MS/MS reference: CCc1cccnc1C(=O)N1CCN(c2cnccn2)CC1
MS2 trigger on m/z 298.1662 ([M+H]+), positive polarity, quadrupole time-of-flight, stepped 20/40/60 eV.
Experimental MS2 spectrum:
strong (>30%): 106.0661 [C7H8N+] 298.1671 [C16H20N5O+]
medium (5-30%): 134.0605 [C8H8NO+] 177.1030 [C10H13N2O+] 78.0350 [C5H4N+] 77.0395 [C6H5+]
weak (<5%): 79.0549 122.0722 [C6H8N3+] 133.0767 [C8H9N2+]
